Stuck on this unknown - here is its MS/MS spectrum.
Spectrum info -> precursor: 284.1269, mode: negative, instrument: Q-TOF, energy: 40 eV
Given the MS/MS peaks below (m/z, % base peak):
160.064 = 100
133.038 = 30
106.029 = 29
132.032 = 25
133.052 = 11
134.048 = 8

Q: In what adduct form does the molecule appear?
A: [M-H]-
Q: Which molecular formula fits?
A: C13H15N7O
Q: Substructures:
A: amide, aniline nitrogen, pyrazole, pyrimidine
Q: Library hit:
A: 1-methyl-N-[2-({1H-pyrazolo[4,3-d]pyrimidin-5-yl}amino)ethyl]-1H-pyrrole-2-carboxamide
Q: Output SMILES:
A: Cn1cccc1C(=O)NCCNc1ncc2[nH]ncc2n1
